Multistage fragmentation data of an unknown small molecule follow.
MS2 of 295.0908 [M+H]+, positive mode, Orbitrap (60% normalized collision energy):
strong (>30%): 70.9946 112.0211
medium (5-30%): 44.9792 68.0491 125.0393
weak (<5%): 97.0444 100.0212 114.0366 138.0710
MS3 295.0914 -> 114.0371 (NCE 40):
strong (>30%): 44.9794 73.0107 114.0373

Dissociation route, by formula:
C14H16FN2O2S+ -(C9H8FNO2)-> C5H8NS+
What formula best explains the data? C14H15FN2O2S. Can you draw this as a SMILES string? Cc1ncc(CN(C)C(C(=O)O)c2ccccc2F)s1.
